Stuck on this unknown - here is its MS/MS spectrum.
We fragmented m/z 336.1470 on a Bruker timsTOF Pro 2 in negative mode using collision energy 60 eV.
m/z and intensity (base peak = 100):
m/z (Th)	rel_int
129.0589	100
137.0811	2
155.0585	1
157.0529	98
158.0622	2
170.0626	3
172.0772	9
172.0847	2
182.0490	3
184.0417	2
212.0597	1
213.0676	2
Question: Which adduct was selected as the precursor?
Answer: [M-H]-
Question: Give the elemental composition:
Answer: C18H19N5O2
Question: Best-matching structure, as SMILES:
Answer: COc1cccc(-c2c[nH]cc2C(=O)NCCNc2ncccn2)c1
Question: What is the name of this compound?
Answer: 4-(3-methoxyphenyl)-N-{2-[(pyrimidin-2-yl)amino]ethyl}-1H-pyrrole-3-carboxamide
